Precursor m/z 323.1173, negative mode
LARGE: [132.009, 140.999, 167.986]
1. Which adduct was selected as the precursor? [M-H]-
2. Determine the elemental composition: C16H21ClN2O3
3. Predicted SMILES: COc1ccc(Cl)cc1NC(=O)C(NC(C)=O)C1CCCC1
4. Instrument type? Bruker timsTOF Pro 2
5. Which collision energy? 60 eV
6. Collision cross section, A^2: 178.5
